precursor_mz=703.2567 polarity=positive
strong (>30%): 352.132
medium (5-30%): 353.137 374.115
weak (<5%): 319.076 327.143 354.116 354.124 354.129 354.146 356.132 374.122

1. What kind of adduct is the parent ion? [2M+H]+
2. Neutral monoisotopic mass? 351.1253
3. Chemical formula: C16H21N3O4S
4. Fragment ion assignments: 352.132 C16H22N3O4S+
5. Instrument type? Bruker timsTOF Pro 2
6. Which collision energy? 20 eV
7. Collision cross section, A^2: 251.7
